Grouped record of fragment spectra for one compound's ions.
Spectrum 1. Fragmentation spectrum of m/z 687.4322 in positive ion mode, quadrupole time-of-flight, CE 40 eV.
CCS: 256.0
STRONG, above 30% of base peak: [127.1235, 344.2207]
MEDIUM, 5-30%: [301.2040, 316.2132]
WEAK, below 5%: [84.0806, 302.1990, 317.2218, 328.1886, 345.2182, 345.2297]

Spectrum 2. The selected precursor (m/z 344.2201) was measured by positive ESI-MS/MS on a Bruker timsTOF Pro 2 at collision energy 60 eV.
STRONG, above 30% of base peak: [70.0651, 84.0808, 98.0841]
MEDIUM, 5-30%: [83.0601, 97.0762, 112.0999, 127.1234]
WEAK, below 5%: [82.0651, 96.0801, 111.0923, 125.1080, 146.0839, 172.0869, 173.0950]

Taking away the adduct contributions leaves 343.2125 from 687.4322 as [2M+H]+; 343.2128 from 344.2201 as [M+H]+.
formula: C17H25N7O
fragments: from the [2M+H]+ precursor, 344.2207 C17H26N7O+; 127.1235 C7H15N2+
smiles: Cc1ccc(NC(=O)C(C)N2CCN(C)CC2)cc1-n1nnnc1C
